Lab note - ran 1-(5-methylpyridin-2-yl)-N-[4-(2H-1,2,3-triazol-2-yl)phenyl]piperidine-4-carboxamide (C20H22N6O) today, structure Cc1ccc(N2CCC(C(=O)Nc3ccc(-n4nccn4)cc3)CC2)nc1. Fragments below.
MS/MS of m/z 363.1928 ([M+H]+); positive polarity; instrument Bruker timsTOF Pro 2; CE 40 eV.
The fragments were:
m/z | norm. int. | Ion
92.050 | 4 | C6H6N+
109.076 | 10 | C6H9N2+
121.076 | 100 | C7H9N2+
135.092 | 2 | C8H11N2+
147.092 | 18 | C9H11N2+
159.066 | 4 | C8H7N4+
159.092 | 4 | C10H11N2+
173.108 | 16 | C11H13N2+
175.087 | 3 | C10H11N2O+
175.123 | 41 | C11H15N2+
185.108 | 17 | C12H13N2+
203.118 | 45 | C12H15N2O+
